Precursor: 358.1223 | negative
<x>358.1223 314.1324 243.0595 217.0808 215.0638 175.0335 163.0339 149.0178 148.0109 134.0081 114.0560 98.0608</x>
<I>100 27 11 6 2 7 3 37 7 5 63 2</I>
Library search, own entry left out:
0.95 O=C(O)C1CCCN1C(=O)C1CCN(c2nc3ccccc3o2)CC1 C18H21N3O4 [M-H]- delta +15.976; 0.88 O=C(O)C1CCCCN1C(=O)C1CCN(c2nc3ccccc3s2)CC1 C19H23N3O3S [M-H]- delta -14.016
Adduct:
[M-H]-
What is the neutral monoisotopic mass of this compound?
359.1304
Which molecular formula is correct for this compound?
C18H21N3O3S
Give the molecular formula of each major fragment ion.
314.1324 C17H20N3OS-, 243.0595 C13H11N2OS-, 175.0335 C9H7N2S-, 149.0178 C7H5N2S-, 114.0560 C5H8NO2-
Groups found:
carboxylic acid; amide; benzene ring; piperidine; pyrrolidine; thiazole
Structure, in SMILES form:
O=C(O)C1CCCN1C(=O)C1CCN(c2nc3ccccc3s2)CC1
Record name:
1-[1-(1,3-benzothiazol-2-yl)piperidine-4-carbonyl]pyrrolidine-2-carboxylic acid
Which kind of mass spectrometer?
Bruker timsTOF Pro 2
Collision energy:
stepped 20/40/60 eV
Collision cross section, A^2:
198.2
